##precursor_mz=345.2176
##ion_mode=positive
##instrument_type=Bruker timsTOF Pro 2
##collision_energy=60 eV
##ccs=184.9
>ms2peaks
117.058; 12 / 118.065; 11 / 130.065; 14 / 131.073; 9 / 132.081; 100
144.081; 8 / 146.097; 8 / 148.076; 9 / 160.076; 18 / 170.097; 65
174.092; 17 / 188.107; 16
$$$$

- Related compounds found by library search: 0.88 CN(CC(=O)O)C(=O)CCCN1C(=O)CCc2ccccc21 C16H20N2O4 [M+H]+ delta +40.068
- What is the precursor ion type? [M+H]+
- Monoisotopic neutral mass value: 344.2100
- Possible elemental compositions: C20H28N2O3 (+1.0 ppm), C14H29N6O2P (+4.0 ppm), C17H32N2O3S (-8.8 ppm); 26 CHNOPSFCl formulas within 10 ppm
- Which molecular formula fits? C20H28N2O3
- Label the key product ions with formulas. 188.107 C12H14NO+; 174.092 C11H12NO+; 170.097 C12H12N+; 160.076 C10H10NO+; 132.081 C9H10N+
- Deduced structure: CCN(CC1CCOC1)C(=O)CCCN1C(=O)CCc2ccccc21
